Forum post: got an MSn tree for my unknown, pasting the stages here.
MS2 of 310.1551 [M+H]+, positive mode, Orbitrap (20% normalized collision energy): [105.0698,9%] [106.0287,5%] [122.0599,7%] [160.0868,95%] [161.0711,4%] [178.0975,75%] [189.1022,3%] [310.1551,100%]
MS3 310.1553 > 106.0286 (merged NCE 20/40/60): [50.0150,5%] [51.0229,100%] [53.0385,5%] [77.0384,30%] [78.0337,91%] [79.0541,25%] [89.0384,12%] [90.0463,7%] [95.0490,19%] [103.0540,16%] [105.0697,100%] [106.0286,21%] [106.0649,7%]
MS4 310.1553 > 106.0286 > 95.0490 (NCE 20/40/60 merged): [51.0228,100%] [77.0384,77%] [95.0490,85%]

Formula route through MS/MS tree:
C18H20N3O2+ -(C12H16N2O)-> C6H4NO+
Question: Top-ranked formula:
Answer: C18H19N3O2
Question: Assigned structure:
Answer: CC1=NN(C(=O)Cc2ccc(C)cc2)C(O)(c2cccnc2)C1
Question: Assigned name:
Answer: 3-methyl-1-[(4-methylphenyl)acetyl]-5-(3-pyridinyl)-4,5-dihydro-1H-pyrazol-5-ol
